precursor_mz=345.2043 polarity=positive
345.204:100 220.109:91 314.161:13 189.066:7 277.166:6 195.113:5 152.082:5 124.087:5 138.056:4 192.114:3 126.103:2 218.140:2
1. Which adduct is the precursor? [M+H]+
2. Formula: C17H24N6O2
3. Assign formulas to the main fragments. 314.161 C16H20N5O2+, 220.109 C11H14N3O2+, 189.066 C10H9N2O2+
4. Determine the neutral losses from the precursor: CH5N (methylamine) to 314.161
5. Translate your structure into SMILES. CN(CCn1cccn1)C(=O)C1CCC(=O)N(C)C1c1nccn1C
6. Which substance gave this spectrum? (2S,3S)-N,1-dimethyl-2-(1-methyl-1H-imidazol-2-yl)-6-oxo-N-[2-(1H-pyrazol-1-yl)ethyl]piperidine-3-carboxamide
7. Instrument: Bruker timsTOF Pro 2
8. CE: 20 eV
9. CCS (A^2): 174.4
